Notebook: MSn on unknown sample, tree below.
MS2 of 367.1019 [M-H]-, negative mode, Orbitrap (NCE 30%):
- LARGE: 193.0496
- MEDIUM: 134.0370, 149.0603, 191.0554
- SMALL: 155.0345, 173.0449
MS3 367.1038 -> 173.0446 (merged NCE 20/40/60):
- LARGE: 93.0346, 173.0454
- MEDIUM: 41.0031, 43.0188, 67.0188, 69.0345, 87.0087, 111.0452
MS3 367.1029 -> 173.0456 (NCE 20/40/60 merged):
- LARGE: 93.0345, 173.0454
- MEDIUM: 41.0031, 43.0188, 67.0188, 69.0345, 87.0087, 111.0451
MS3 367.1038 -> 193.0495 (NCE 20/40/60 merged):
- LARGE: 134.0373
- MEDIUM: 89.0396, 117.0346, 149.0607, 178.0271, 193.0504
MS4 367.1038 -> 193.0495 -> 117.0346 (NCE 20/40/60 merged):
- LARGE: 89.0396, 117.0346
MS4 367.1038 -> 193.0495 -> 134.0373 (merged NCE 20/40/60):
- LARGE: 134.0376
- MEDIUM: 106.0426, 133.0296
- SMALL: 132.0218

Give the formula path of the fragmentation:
C17H19O9- -(C10H10O4)-> C7H9O5-
C17H19O9- -(C10H10O4)-> C7H9O5-
C17H19O9- -(C7H10O5)-> C10H9O4- -(C2H4O3)-> C8H5O-
C17H19O9- -(C7H10O5)-> C10H9O4- -(C2H3O2)-> C8H6O2-
Formula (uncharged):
C17H20O9
Which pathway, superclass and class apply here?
Shikimates and Phenylpropanoids / Phenylpropanoids (C6-C3) / Cinnamic acids and derivatives
Assigned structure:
COc1cc(C=CC(=O)OC2CC(O)(C(=O)O)CC(O)C2O)ccc1O
Producer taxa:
Coffea canephora, Artemisia annua, Prunus cerasus, Prunus avium and 18 more
